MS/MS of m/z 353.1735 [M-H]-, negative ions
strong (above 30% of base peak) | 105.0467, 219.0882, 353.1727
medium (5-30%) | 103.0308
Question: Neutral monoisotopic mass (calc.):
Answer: 354.1804
Question: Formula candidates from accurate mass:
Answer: C18H22N6O2 (+1.0 ppm), C10H23F5N6O2 (+1.4 ppm), C16H32FO3PS (+3.9 ppm), C18H27FN2O2S (+8.6 ppm); 52 CHNOPSFCl formulas within 10 ppm
Question: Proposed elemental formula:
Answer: C18H22N6O2
Question: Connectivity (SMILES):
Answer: CCn1ccnc(N2CCC(NC(=O)c3cc(C#N)cn3C)CC2)c1=O
Question: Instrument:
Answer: Bruker timsTOF Pro 2
Question: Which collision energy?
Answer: 20 eV
Question: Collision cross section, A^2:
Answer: 196.8
